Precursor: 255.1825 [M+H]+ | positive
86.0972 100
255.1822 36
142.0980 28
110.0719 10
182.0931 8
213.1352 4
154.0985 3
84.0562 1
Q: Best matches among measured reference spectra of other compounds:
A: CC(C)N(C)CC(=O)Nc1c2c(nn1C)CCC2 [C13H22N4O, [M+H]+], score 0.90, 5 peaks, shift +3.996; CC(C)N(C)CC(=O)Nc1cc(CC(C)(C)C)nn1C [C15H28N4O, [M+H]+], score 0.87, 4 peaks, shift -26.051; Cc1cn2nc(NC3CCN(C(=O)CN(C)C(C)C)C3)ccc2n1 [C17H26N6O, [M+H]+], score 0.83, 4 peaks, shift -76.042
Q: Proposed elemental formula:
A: C12H22N4O2
Q: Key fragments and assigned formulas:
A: 213.1352 C9H17N4O2+, 182.0931 C8H12N3O2+, 142.0980 C6H12N3O+, 110.0719 C5H8N3+, 86.0972 C5H12N+
Q: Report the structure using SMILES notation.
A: COCCn1ccc(NC(=O)CN(C)C(C)C)n1
Q: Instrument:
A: Bruker timsTOF Pro 2
Q: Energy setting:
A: 20/40/60 eV combined
